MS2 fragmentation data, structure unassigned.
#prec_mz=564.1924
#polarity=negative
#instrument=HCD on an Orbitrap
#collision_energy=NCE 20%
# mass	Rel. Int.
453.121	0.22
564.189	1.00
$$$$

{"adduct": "[M-H]-", "neutral_mass": "565.1993", "precursor_ion": "C31H27ClN7O2-", "formula": "C31H28ClN7O2", "rdbe": "21", "groups": "amide; tertiary amine; aniline nitrogen; benzene ring; indole; pyrimidine; aryl chloride", "name": "THZ1", "smiles": "CN(C)CC=CC(=O)Nc1ccc(C(=O)Nc2cccc(Nc3ncc(Cl)c(-c4c[nH]c5ccccc45)n3)c2)cc1"}
